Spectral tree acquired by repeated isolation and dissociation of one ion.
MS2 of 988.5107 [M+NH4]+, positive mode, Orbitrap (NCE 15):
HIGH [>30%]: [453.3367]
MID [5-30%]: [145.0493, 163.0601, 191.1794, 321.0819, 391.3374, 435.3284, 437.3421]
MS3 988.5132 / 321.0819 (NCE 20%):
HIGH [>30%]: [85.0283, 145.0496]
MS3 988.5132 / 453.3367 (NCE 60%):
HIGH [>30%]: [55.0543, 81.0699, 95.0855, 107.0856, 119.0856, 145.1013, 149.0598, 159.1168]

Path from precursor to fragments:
C48H78NO20+, minus C36H61NO10 gives C12H17O10+
formula: C48H74O20
smiles: C1(O)C(O)C(C(=O)O)OC(OC2CCC3(C)C(CCC4(C)C3CC=C3C5CC(C)(C)C(OC6OC(CO)C(O)C(O)C6O)CC5(C(=O)O)C=CC34C)C2(C)C)C1OC1OC(CO)C(O)C(O)C1O
